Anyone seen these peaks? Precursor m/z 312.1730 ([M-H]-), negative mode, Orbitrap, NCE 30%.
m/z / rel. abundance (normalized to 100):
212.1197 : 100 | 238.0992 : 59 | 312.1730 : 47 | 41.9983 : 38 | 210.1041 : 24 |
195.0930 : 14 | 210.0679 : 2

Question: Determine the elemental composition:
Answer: C18H23N3O2
Question: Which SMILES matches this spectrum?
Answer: CC(C)(C)OC(=O)N1CCCC1c1ncc(-c2ccccc2)[nH]1
